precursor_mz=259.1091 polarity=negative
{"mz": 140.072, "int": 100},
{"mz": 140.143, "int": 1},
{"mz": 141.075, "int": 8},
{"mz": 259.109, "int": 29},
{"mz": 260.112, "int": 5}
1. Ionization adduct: [M-H]-
2. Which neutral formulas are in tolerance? C14H16N2O3 (+1.1 ppm), C12H18F2N2S (+1.9 ppm), C8H17N6O2P (+5.1 ppm); 18 CHNOPSFCl formulas within 10 ppm
3. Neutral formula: C14H16N2O3
4. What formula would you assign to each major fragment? 140.072 C7H10NO2-
5. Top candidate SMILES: O=C(Cc1cccnc1)NC1CC(C(=O)O)C2CC12
6. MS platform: Bruker timsTOF Pro 2
7. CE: 20 eV
8. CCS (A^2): 160.7
